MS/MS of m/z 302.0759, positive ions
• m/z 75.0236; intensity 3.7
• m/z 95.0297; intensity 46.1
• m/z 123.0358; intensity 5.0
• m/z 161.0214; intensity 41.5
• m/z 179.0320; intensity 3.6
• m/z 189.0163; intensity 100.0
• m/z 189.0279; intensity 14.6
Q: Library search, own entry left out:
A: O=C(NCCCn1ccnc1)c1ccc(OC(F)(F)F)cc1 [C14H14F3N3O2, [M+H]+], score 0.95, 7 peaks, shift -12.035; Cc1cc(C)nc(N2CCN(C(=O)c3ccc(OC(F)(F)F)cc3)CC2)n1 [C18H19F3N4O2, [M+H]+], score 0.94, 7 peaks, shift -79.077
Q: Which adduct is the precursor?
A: [M+H]+
Q: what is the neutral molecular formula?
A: C12H10F3N3O3
Q: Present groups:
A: amide; benzene ring; trifluoromethyl
Q: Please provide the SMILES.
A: Cc1noc(CNC(=O)c2cccc(OC(F)(F)F)c2)n1
Q: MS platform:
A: Bruker timsTOF Pro 2
Q: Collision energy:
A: 40 eV
Q: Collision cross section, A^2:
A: 166.3
